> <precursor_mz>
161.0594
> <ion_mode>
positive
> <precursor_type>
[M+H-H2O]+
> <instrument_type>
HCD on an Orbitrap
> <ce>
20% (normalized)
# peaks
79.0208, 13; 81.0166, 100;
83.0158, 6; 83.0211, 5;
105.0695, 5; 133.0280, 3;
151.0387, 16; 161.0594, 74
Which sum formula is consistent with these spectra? C10H10O3
Class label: Coumarans
Molecular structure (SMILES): CC1Cc2cccc(C(=O)O)c2O1
